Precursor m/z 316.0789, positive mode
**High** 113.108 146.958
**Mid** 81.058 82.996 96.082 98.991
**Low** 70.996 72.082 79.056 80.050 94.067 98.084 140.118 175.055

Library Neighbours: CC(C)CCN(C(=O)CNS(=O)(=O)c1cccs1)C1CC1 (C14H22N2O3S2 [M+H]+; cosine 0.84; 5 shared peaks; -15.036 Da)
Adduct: [M+H]+
Formula: C12H17N3O3S2
Fragments: 146.958 C4H3O2S2+; 113.108 C6H13N2+; 82.996 C4H3S+
Groups: sulfonamide; thiophene
Smiles: c1(CNS(=O)(=O)c2cccs2)nc(CCC(C)C)no1
Instrument: Bruker timsTOF Pro 2
Collision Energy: 40 eV
Ccs: 171.7
